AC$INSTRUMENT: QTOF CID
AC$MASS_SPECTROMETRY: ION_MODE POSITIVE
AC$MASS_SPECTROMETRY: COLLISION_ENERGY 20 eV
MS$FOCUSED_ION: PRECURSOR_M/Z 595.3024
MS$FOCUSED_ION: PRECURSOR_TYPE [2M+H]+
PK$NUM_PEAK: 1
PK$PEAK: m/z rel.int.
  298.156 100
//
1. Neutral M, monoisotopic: 297.1477
2. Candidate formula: C17H19N3O2
3. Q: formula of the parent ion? C34H39N6O4+
4. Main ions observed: 298.156 C17H20N3O2+
